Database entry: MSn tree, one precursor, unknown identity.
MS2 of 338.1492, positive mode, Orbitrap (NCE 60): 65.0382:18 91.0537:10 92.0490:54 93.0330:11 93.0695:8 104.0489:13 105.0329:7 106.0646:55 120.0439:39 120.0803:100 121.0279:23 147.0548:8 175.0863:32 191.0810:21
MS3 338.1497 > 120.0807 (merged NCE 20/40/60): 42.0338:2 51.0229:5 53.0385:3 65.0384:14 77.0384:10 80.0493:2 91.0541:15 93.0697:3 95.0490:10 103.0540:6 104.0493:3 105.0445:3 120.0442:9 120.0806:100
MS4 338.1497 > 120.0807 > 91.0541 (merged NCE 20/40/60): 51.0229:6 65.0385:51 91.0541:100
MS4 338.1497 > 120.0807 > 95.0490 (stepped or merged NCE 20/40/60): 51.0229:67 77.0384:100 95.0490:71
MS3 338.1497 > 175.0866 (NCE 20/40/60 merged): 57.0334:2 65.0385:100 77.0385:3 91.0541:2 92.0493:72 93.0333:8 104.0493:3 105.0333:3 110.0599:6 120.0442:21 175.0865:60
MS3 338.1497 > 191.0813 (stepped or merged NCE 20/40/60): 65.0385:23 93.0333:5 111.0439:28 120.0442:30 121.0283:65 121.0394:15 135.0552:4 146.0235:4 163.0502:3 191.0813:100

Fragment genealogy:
C19H20N3O3+ -(C11H10N2O3)-> C8H10N+ -(CH3N)-> C7H7+
C19H20N3O3+ -(C9H9NO2)-> C10H11N2O+
C19H20N3O3+ -(C9H9NO)-> C10H11N2O2+
Ion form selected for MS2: [M+H]+. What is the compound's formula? C19H19N3O3. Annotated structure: CCc1nnc(-c2cccc(OCC(=O)Nc3ccccc3C)c2)o1.
